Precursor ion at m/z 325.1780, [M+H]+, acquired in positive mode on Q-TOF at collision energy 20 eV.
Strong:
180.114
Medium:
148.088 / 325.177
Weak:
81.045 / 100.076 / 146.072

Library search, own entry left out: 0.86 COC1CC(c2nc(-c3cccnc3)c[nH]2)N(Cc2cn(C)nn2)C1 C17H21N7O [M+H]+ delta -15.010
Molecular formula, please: C17H20N6O
What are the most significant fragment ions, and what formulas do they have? 180.114 C9H14N3O+; 148.088 C8H10N3+
2D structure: C1C(OC)CN(Cc2ccn[nH]2)C1c1nc(-c2cccnc2)c[nH]1
